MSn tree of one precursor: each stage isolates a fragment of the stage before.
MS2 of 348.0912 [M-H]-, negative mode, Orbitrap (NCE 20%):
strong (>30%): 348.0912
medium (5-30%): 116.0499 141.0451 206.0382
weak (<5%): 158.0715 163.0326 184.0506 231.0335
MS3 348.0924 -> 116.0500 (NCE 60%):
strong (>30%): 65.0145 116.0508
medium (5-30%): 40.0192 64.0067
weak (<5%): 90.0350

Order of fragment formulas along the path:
C18H14N5OS- -(C10H8N4OS)-> C8H6N-
{"formula": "C18H15N5OS", "smiles": "Cc1ccc(-c2cc(C(=O)NN=Cc3c[nH]c4ccccc34)n[nH]2)s1"}
